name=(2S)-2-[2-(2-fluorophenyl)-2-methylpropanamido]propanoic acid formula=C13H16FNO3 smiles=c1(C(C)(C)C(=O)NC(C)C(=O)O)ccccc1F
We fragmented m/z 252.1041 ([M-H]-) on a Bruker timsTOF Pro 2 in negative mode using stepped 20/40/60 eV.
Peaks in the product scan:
strong (>30%): 160.0770 [C10H10NO-]
medium (5-30%): 145.0535 [C9H7NO-] 158.0615 [C10H8NO-] 188.1076 [C12H14NO-] 232.0984 [C13H14NO3-] 252.1051 [C13H15FNO3-]
weak (<5%): 144.0804 [C10H10N-] 161.0972
Collision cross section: 162.1
